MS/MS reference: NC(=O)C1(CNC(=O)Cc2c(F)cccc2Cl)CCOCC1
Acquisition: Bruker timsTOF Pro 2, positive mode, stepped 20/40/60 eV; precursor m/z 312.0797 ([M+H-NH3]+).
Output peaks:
Large (30-100%)	97.0650 [C6H9O+]; 143.0065 [C7H5ClF+]; 284.0851 [C14H16ClFNO2+]
Medium (5-30%)	79.0540 [C6H7+]; 84.0807 [C5H10N+]; 96.0812 [C6H10N+]; 107.0295 [C7H4F+]; 114.0913 [C6H12NO+]; 188.0270 [C8H8ClFNO+]; 254.0745 [C13H14ClFNO+]; 266.0745 [C14H14ClFNO+]; 312.0819 [C15H16ClFNO3+]
Small (0-5%)	67.0538 [C5H7+]; 69.0707 [C5H9+]; 77.0390 [C6H5+]; 108.0375 [C7H5F+]
